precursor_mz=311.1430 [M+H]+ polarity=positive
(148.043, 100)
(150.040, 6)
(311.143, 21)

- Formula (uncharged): C15H22N2O3S
- Substructure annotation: amide; sulfone; tertiary amine; benzene ring
- 2D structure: CCN(C(=O)CN1CCS(=O)(=O)CC1)c1cccc(C)c1
- MS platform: Bruker timsTOF Pro 2
- Collision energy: 20 eV
- CCS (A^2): 178.0
